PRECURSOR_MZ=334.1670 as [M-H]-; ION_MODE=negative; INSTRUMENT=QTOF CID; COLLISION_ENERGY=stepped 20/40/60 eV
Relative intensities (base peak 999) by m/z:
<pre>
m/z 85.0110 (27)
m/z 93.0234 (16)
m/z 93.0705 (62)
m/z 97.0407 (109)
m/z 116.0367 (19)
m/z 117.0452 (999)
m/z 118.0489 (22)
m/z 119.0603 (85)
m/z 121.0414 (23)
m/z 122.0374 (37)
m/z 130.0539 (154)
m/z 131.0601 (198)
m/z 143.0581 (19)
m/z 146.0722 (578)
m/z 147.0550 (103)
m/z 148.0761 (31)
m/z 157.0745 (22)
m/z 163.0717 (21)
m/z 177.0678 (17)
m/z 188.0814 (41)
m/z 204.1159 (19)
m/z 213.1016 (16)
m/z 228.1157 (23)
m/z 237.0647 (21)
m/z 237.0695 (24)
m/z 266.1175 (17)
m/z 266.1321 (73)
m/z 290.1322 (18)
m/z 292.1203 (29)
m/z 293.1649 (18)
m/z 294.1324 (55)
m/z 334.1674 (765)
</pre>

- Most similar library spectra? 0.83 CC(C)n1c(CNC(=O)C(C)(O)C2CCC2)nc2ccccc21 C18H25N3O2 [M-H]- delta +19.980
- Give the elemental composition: C19H21N5O
- List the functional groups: amide, benzene ring, imidazole, alkyne
- Deduced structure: C#CCCC1(CCC(=O)NCc2nc3ccccc3n2C2CC2)N=N1
